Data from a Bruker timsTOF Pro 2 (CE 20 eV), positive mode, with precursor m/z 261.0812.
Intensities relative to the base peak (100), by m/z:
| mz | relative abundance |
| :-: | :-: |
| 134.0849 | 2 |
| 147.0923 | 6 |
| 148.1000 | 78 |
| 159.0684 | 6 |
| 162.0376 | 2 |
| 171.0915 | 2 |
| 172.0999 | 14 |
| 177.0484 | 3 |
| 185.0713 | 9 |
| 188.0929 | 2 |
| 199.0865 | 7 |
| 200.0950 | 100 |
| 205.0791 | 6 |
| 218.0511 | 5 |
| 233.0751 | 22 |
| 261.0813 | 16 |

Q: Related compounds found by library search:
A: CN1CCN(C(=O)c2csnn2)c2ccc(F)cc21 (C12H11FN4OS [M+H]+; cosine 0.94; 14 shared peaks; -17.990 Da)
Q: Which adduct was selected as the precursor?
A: [M+H]+
Q: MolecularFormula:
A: C12H12N4OS
Q: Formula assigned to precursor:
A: C12H13N4OS+
Q: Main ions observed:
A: 159.0684 C5H11N4S+; 148.1000 C9H12N2+; 147.0923 C9H11N2+
Q: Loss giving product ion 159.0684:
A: C7H2O
Q: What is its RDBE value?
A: 9
Q: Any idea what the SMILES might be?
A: CN1CCN(C(=O)c2csnn2)c2ccccc21
